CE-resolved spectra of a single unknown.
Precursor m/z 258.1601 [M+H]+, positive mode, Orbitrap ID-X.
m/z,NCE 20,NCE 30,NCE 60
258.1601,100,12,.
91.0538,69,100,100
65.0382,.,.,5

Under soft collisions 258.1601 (C15H20N3O+) leads; under hard collisions 91.0538 (C7H7+) leads.
- Annotate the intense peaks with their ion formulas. 91.0538 C7H7+
- Formula: C15H19N3O
- Inferred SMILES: c1ccc(CNc2nnc(CC3CCCC3)o2)cc1
